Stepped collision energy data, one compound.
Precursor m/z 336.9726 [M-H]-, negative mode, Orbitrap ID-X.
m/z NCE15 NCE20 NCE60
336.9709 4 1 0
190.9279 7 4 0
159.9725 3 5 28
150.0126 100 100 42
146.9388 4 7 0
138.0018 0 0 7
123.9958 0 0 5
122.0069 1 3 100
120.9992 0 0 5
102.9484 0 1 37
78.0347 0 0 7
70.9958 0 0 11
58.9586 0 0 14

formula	C13H8Cl2N4OS
smiles	O=C(Nc1ccc(Cl)c(Cl)c1)Nc1ccc2nnsc2c1
name	BTdCPU
